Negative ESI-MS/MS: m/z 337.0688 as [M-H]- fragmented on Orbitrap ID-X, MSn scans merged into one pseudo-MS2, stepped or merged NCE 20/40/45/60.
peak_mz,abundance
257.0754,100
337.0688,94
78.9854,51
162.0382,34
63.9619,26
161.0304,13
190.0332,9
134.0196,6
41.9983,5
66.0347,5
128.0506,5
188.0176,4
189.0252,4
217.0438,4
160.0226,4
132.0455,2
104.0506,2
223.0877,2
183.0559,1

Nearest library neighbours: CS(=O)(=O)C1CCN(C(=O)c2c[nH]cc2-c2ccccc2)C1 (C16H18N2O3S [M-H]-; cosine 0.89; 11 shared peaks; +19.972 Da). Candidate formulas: C15H18N2O3S2 (+0.6 ppm), C10H21F2O6PS (-1.1 ppm), C9H19N6O2PS2 (+3.6 ppm), C9H16Cl2N8O2 (-3.7 ppm); 56 CHNOPSFCl formulas within 5 ppm. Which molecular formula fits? C15H18N2O3S2. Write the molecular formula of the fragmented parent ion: C15H17N2O3S2-. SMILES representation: Cc1ccc(-c2c[nH]cc2C(=O)N2CCC(S(C)(=O)=O)C2)s1.
